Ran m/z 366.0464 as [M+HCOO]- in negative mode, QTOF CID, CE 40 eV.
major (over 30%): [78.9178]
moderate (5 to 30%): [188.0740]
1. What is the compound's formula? C14H16BrN3O
2. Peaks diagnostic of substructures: 78.9178 = bromide
3. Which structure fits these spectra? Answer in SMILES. Cn1cc(CCCNC(=O)c2cccc(Br)c2)cn1
